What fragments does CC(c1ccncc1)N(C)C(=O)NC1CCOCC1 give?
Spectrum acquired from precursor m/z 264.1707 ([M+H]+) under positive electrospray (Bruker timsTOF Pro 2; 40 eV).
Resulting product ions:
80.0503	33
94.0659	12
106.0658	21
107.0677	11
108.0809	3
121.0767	7
122.0841	6
135.0923	100
Ion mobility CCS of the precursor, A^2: 168.5
